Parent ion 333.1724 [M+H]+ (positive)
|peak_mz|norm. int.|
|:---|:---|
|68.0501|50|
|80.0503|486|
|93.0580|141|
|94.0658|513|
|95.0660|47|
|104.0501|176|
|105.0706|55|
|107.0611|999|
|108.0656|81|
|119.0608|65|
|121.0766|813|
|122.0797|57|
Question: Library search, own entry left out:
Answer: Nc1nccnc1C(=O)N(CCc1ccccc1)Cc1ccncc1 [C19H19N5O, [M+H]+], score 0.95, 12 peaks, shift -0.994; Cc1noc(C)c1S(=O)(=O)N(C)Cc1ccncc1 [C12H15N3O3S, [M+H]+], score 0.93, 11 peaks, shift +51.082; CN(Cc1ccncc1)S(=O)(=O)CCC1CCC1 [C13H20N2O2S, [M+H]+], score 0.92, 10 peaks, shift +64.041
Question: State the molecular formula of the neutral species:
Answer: C20H20N4O
Question: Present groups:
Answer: amide; benzene ring; pyridine
Question: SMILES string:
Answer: Cc1cnc(C(=O)N(CCc2ccccc2)Cc2ccncc2)cn1
Question: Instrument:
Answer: Bruker timsTOF Pro 2
Question: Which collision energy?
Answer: 60 eV
